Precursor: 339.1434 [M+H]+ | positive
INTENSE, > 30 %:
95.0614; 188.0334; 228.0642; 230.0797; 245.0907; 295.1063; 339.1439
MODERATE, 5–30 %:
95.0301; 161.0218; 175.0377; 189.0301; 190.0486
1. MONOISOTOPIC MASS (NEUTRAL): 338.1354
2. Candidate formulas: C15H24F2O4S (-0.6 ppm), C16H17F3N4O (+2.0 ppm), C12H22F4O6 (+2.6 ppm), C14H22N6S2 (+4.1 ppm), C16H23ClN4S (+8.7 ppm); 57 CHNOPSFCl formulas within 10 ppm
3. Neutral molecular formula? C16H17F3N4O
4. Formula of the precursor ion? C16H18F3N4O+
5. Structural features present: secondary amine; aniline nitrogen; benzene ring; pyrrolidine; pyrimidine; trifluoromethyl
6. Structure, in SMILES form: FC(F)(F)Oc1cccc(N2CCC(NCc3cncnc3)C2)c1
7. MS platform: Bruker timsTOF Pro 2
8. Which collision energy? 20/40/60 eV combined
9. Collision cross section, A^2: 164.6
